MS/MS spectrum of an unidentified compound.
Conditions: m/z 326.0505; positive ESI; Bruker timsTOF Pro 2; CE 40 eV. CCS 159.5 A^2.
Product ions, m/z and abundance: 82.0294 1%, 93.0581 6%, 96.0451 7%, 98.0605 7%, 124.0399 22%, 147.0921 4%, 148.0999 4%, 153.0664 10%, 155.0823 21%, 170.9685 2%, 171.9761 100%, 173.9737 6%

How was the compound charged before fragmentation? [M+H]+
State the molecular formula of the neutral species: C13H16BrN3O2
Structure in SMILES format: Cc1nc(C)c(C(=O)N(C)Cc2cc(Br)cn2C)o1
